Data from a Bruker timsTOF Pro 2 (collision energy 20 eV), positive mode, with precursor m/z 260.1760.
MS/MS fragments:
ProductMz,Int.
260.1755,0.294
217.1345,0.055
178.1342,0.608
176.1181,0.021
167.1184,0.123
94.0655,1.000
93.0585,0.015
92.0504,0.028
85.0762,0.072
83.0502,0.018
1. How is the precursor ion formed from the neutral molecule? [M+H]+
2. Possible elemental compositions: C15H21N3O (+1.0 ppm), C12H22FN3O2 (-3.4 ppm), C14H26ClNO (-6.1 ppm); 6 CHNOPSFCl formulas within 10 ppm
3. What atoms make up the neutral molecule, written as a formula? C15H21N3O
4. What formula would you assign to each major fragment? 217.1345 C13H17N2O+, 178.1342 C10H16N3+, 167.1184 C9H15N2O+, 94.0655 C6H8N+, 85.0762 C4H9N2+
5. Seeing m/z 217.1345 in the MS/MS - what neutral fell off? C2H5N
6. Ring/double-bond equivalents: 7
7. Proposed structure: O=C(C1CCC1)N1CCN(Cc2cccnc2)CC1
